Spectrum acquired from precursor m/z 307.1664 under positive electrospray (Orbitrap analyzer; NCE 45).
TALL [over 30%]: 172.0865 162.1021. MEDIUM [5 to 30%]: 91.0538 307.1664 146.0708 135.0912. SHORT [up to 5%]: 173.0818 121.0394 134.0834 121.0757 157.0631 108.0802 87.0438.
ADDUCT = [M+H]+
PRECURSOR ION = C17H19N6+
FRAGMENTS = 172.0865 C10H10N3+; 162.1021 C9H12N3+; 146.0708 C8H8N3+; 135.0912 C8H11N2+
FORMULA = C17H18N6
GROUPS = nitrile, pyridine, piperazine, pyrimidine
SMILES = N#Cc1ccnc(N2CCN(c3cc(C4CC4)ncn3)CC2)c1
